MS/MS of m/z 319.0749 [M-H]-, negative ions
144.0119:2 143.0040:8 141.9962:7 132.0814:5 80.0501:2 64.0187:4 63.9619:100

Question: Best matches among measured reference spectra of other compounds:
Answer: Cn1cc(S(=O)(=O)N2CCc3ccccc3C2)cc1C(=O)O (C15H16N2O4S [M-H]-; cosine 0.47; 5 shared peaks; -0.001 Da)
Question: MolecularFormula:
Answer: C15H16N2O4S
Question: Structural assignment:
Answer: Cn1cc(S(=O)(=O)N2CCCc3ccccc32)cc1C(=O)O
Question: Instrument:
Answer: Orbitrap ID-X
Question: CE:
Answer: 60% (normalized)
